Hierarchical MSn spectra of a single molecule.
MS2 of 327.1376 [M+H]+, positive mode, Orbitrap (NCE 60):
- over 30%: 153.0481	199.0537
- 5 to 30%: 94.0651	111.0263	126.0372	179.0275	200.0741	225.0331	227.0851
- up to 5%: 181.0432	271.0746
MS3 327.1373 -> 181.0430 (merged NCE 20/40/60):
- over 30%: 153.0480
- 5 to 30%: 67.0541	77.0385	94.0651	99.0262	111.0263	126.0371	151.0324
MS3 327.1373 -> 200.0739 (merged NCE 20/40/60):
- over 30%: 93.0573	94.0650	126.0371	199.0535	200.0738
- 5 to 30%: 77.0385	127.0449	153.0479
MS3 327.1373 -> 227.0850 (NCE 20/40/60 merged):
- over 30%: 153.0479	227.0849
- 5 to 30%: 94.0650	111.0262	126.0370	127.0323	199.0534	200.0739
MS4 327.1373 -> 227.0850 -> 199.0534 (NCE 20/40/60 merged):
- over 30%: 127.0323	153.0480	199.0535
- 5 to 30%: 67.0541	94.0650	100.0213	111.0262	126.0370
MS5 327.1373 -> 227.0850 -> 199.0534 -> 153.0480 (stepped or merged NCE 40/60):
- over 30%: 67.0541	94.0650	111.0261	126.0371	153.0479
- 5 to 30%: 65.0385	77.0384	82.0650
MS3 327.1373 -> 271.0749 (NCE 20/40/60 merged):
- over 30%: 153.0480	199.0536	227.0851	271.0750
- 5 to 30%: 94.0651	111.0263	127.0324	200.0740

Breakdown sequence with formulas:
C15H23N2O4S+ -(C7H14O3)-> C8H9N2OS+
C15H23N2O4S+ -(C5H8O2)-> C10H15N2O2S+ -(C2H4)-> C8H11N2O2S+ -(CH2O2)-> C7H9N2S+
C15H23N2O4S+ -(C4H8)-> C11H15N2O4S+
Question: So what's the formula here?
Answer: C15H22N2O4S
Question: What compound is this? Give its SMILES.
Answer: CCOC(=O)C1CCc2nc(NC(=O)OC(C)(C)C)sc2C1
